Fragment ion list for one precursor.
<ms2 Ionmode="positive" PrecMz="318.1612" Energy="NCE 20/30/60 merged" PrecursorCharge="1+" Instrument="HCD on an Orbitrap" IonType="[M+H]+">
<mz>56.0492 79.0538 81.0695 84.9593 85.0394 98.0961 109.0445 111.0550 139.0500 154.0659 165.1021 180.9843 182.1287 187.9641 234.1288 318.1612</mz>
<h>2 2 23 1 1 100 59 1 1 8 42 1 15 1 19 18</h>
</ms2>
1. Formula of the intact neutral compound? C17H20FN3O2
2. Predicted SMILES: Cc1noc(C2(NC(=O)Cc3ccc(F)cc3)CCCCC2)n1
